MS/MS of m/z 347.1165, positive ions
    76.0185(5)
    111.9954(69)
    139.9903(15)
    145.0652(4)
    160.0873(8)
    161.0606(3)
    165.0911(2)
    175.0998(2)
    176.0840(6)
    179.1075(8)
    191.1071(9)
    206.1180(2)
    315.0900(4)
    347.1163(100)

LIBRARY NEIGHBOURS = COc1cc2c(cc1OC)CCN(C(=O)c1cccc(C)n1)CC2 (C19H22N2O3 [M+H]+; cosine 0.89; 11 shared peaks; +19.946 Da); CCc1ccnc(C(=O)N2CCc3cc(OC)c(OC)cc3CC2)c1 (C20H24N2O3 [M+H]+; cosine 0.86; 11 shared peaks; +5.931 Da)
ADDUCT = [M+H]+
CANDIDATE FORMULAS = C18H19ClN2O3 (+2.3 ppm), C15H23Cl2F3O (+4.1 ppm), C11H16ClFN8O2 (+6.8 ppm), C10H20F2N4O5S (-8.7 ppm); 91 CHNOPSFCl formulas within 10 ppm
FORMULA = C18H19ClN2O3
PRECURSOR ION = C18H20ClN2O3+
FRAGMENTS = 191.1071 C12H15O2+, 139.9903 C6H3ClNO+, 111.9954 C5H3ClN+
GROUPS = amide, methoxy, benzene ring, pyridine, aryl chloride
SMILES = N1(C(=O)c2ccc(Cl)cn2)CCc2cc(OC)c(OC)cc2CC1
INSTRUMENT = Bruker timsTOF Pro 2
COLLISION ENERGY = 20/40/60 eV combined
CCS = 173.8
